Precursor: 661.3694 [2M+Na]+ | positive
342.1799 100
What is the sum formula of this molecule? C17H25N3O3. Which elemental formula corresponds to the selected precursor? C34H50N6NaO6+. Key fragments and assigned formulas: 342.1799 C17H25N3NaO3+. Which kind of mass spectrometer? Bruker timsTOF Pro 2. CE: 20 eV. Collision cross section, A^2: 249.9.
